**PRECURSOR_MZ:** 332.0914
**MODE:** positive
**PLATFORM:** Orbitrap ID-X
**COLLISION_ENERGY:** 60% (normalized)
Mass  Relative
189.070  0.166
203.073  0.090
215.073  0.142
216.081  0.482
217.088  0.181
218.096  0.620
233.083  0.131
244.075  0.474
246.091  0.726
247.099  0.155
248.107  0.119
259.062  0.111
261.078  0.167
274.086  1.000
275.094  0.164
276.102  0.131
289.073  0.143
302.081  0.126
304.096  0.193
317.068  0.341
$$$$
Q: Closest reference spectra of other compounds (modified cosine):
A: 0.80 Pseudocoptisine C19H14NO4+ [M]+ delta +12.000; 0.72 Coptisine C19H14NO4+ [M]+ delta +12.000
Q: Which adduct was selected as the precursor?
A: [M]+
Q: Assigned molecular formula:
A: C20H14NO4+
Q: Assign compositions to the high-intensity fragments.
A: 317.068 C19H11NO4+; 304.096 C19H14NO3+; 274.086 C18H12NO2+; 246.091 C17H12NO+; 244.075 C17H10NO+
Q: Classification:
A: Benzophenanthridine alkaloids / Quaternary benzophenanthridine alkaloids
Q: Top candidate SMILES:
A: C[n+]1cc2c3c(ccc2c2ccc4cc5c(cc4c21)OCO5)OCO3
Q: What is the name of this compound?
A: Sanguinarine
Q: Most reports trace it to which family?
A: Papaveraceae
